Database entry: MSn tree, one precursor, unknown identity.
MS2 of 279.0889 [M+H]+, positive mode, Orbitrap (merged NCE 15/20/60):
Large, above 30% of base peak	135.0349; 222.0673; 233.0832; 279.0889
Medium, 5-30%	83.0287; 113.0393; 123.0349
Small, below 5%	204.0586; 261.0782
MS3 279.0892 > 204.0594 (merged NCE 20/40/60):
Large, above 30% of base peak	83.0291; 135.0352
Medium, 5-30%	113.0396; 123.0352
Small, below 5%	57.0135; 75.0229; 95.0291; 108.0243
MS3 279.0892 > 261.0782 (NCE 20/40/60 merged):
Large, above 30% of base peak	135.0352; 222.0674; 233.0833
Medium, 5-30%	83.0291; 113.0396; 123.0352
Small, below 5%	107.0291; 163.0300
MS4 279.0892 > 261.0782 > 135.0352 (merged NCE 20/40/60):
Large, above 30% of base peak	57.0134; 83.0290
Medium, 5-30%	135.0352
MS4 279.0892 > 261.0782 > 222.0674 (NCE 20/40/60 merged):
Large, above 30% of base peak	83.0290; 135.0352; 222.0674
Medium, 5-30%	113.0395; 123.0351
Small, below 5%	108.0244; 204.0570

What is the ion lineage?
C12H12FN4O3+ -(H2O)-> C12H10FN4O2+ -(C2HN)-> C10H9FN3O2+
What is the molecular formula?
C12H11FN4O3
Structure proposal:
Cc1nc(C(=O)NCC(=O)O)nn1-c1ccc(F)cc1
Compound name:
2-{[1-(4-fluorophenyl)-5-methyl-1H-1,2,4-triazol-3-yl]formamido}acetic acid
